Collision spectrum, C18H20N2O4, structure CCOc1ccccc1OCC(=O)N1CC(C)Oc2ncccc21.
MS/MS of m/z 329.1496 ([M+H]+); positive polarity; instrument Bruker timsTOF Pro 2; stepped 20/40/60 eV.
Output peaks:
329.150:76 192.089:10 191.082:10 163.087:100 151.083:37 150.079:43 149.071:8 123.055:15 122.038:10 121.040:23 121.029:9 120.045:6 110.048:12 95.050:11 95.037:50 94.030:6 93.045:7 93.034:7 77.039:14
